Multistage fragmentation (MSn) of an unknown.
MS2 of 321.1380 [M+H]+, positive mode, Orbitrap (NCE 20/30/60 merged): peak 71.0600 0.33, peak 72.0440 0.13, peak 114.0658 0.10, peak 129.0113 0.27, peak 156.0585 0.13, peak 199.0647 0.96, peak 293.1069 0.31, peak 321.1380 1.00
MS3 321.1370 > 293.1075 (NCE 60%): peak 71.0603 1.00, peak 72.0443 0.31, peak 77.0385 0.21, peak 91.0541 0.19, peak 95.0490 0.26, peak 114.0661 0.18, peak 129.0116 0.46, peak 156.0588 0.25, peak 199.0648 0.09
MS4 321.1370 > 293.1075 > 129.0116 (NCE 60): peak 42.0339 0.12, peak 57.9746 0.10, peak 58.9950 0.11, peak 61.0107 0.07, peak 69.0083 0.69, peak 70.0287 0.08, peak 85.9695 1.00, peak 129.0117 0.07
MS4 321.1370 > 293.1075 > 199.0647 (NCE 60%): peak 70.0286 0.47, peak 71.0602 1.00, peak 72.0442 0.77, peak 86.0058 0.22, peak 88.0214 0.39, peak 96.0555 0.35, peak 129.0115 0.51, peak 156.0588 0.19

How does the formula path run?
C15H21N4O2S+ -(C2H4)-> C13H17N4O2S+ -(C6H6O)-> C7H11N4OS+
FORMULA	C15H20N4O2S
NAME	4-ethoxy-N,N-dimethyl-6-[(2-phenoxyethyl)sulfanyl]-1,3,5-triazin-2-amine
SMILES	CCOc1nc(SCCOc2ccccc2)nc(N(C)C)n1
